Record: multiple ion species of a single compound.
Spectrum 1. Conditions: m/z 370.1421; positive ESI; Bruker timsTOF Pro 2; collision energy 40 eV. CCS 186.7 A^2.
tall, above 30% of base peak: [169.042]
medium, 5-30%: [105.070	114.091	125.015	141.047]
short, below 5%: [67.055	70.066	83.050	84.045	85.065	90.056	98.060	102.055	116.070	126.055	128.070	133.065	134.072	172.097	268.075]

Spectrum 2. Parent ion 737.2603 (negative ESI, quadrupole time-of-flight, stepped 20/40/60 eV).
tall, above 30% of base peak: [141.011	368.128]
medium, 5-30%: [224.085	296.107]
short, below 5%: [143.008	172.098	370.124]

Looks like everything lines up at 369.1348 from 370.1421 as [M+H]+; 369.1338 from 737.2603 as [2M-H]- neutral.
FORMULA	C18H24ClNO5
FRAGMENTS	from the [2M-H]- precursor, 368.128 C18H23ClNO5-, 296.107 C15H19ClNO3-, 224.085 C12H15ClNO-, 141.011 C7H6ClO-
SMILES	Cc1cc(OC(C)C(=O)N(CCC(=O)O)C2CCOCC2)ccc1Cl
NAME	3-[2-(4-chloro-3-methylphenoxy)-N-(oxan-4-yl)propanamido]propanoic acid
